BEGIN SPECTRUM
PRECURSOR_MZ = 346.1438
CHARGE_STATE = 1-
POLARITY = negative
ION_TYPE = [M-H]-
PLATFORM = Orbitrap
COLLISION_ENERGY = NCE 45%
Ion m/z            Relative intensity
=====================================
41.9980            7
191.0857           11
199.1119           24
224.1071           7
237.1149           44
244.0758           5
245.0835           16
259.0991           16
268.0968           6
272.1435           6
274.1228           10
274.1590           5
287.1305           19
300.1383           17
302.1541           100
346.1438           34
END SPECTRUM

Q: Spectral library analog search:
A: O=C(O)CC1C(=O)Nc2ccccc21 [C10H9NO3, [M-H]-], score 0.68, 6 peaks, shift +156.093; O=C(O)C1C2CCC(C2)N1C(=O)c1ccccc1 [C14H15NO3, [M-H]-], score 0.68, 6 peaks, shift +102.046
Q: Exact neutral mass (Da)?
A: 347.1521
Q: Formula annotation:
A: C22H21NO3
Q: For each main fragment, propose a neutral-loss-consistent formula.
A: 302.1541 C21H20NO-; 300.1383 C21H18NO-; 287.1305 C20H17NO-; 245.0835 C17H11NO-; 237.1149 C16H15NO-
Q: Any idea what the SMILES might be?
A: c1(C(=O)c2c(-c3ccccc3)[nH]c(O)c(CCCC)c2=O)ccccc1
